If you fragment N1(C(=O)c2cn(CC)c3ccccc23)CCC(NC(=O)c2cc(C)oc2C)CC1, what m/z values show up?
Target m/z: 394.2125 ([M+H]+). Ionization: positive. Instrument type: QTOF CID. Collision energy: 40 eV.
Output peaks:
144.0451 5 C9H6NO+
172.0766 100 C11H10NO+
